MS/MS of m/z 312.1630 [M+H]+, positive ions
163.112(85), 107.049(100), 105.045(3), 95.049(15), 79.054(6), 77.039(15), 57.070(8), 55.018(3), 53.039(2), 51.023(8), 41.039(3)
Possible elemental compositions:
C16H25NO3S (+0.7 ppm), C13H26FNO4S (-3.0 ppm), C11H20F3N5O2 (-3.8 ppm); 12 CHNOPSFCl formulas within 5 ppm
Predicted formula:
C16H25NO3S
Peak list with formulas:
163.112 C11H15O+, 107.049 C7H7O+, 95.049 C6H7O+
Propose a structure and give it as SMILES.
C1(C)(NCc2ccc(OCCCC)cc2)CCS(=O)(=O)C1
Molecule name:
3-{[(4-butoxyphenyl)methyl]amino}-3-methyl-1lambda6-thiolane-1,1-dione
Instrument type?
Orbitrap ID-X, MSn scans merged into one pseudo-MS2
Which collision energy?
stepped or merged NCE 15/20/40/60
